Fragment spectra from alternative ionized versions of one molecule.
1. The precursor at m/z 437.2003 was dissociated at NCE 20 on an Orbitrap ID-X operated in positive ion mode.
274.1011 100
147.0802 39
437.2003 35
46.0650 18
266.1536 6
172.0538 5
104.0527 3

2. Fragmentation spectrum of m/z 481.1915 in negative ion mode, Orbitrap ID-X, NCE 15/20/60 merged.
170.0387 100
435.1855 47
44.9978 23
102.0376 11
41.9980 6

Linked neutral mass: 436.1930 from 437.2003 as [M+H]+, 436.1933 from 481.1915 as [M+HCOO]-
Q: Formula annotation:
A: C24H28N4O2S
Q: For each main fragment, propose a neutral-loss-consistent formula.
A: from the [M+HCOO]- precursor, 435.1855 C24H27N4O2S-, 170.0387 C6H8N3OS-, 102.0376 C4H8NS-, 41.9980 CNO-
Q: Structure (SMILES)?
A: CC(C)c1ccc(C(=O)NC(Cc2ccccc2)c2nnc(N3CCSCC3)o2)cc1
